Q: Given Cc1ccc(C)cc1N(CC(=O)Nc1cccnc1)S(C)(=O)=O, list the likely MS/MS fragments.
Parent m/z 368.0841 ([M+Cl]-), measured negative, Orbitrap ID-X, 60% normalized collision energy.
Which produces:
93.045 100 C5H5N2-
254.129 11 C15H16N3O-
78.985 6 CH3O2S-
130.065 6 C9H8N-
63.962 5 O2S-
60.975 3 CHOS-
120.081 3 C8H10N-
